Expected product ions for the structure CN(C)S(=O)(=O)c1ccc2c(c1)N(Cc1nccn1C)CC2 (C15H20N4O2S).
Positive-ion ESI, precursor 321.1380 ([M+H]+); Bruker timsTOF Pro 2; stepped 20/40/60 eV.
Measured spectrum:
strong (>30%): 95.0609 [C5H7N2+] 276.0809 [C13H14N3O2S+]
medium (5-30%): 131.0733 [C9H9N+] 212.1185 [C13H14N3+] 239.0858 [C11H15N2O2S+] 321.1389 [C15H21N4O2S+]
weak (<5%): 130.0656 [C9H8N+]
